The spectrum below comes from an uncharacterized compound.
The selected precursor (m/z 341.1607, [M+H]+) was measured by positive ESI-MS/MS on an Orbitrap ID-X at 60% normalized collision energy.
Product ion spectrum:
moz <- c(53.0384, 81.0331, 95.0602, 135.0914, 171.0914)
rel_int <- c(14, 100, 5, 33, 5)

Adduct [M+H]+ -> M = 341.1607 - 1.0073 = 340.1534 Da
Only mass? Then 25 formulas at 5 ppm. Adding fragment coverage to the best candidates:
C18H20N4O3 -0.3 ppm, 100%
C13H21ClN8O +2.2 ppm, 100%
C11H20N10OS -2.4 ppm, 100%
C12H21N8O2P +2.7 ppm, 100%
C15H21FN4O4 -3.7 ppm, 100%
Equal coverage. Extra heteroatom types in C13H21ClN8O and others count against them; C18H20N4O3 stands (-0.3 ppm, RDBE 11).
How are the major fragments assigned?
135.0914 C8H11N2+, loss of C10H10N2O3
95.0602 C5H7N2+, loss of C13H14N2O3
81.0331 C5H5O+, loss of C13H16N4O2
53.0384 C4H5+, loss of C14H16N4O3
Portions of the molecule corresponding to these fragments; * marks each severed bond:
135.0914 *Cc1cc(C2CC2)n(C)n1
95.0602 *Cc1cc(*)n(C)n1
81.0331 *Cc1ccco1
Output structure Cc1cc(C(=O)N(Cc2cc(C3CC3)n(C)n2)Cc2ccco2)no1, formula C18H20N4O3.
